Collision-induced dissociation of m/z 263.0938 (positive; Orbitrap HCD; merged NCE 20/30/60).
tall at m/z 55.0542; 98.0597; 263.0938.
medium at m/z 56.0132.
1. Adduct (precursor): [M+H]+
2. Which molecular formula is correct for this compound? C12H11FN4O2
3. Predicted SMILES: O=C(c1nnc(-c2ccc(F)cn2)o1)N1CCCC1
